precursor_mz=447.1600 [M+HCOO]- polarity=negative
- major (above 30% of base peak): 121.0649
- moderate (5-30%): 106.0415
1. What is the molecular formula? C21H26N2O4S
2. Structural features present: lactam, sulfonamide, benzene ring
3. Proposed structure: CCc1ccc(OCCCNS(=O)(=O)c2ccc(C3CNC(=O)C3)cc2)cc1
4. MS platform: Orbitrap ID-X
5. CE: NCE 60
